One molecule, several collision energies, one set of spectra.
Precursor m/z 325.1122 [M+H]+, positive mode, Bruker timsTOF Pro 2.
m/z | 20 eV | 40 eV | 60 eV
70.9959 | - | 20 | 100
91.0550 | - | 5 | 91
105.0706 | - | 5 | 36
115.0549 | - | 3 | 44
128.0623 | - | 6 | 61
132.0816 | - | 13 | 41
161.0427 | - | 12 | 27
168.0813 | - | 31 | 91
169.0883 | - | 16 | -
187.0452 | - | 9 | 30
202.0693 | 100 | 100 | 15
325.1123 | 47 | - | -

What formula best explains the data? C17H16N4OS
Top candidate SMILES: C(NC(=O)c1cnccn1)c1csc(CCc2ccccc2)n1
